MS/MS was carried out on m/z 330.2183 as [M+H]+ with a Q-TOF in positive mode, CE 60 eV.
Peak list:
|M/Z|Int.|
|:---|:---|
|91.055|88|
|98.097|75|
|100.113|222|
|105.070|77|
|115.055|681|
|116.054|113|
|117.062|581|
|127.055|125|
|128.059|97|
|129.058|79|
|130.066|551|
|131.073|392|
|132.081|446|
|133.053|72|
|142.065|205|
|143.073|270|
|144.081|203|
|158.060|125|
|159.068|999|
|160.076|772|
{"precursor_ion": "C19H28N3O2+", "fragments": "160.076 C10H10NO+; 159.068 C10H9NO+; 132.081 C9H10N+; 130.066 C9H8N+; 115.055 C9H7+", "diagnostic_ions": "130.066 = indolylmethyl (quinolinium)", "formula": "C19H27N3O2", "smiles": "CCOc1cccc2[nH]cc(CCNC(=O)N3CCC(CC)C3)c12", "name": "N-[2-(4-ethoxy-1H-indol-3-yl)ethyl]-3-ethylpyrrolidine-1-carboxamide"}
